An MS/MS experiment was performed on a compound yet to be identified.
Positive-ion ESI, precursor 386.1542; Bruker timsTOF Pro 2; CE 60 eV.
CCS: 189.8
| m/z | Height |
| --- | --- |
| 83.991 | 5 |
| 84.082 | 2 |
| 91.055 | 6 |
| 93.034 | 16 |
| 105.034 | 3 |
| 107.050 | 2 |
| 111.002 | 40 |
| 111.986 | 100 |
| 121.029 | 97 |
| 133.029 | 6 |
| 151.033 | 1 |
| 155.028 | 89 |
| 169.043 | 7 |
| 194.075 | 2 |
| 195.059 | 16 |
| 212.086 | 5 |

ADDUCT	[M+H]+
FORMULA	C20H23N3O3S
SMILES	CC1CN(C(=O)c2ccccc2OCC2CC2)CCN1C(=O)c1cscn1
